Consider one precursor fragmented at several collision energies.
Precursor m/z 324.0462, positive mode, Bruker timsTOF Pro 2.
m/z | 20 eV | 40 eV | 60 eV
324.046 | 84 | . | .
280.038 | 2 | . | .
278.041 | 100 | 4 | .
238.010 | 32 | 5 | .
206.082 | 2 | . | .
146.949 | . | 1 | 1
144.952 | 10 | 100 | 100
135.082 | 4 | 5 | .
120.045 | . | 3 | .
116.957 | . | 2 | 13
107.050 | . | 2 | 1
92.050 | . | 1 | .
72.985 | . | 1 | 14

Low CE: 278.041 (C14H13ClNOS+) most intense. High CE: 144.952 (C5H2ClOS+) most intense.
adduct	[M+H]+
fragments	278.041 C14H13ClNOS+; 238.010 C11H9ClNOS+; 144.952 C5H2ClOS+; 116.957 C4H2ClS+
formula	C15H14ClNO3S
smiles	CC(C)(C(=O)O)c1ccc(NC(=O)c2ccc(Cl)s2)cc1
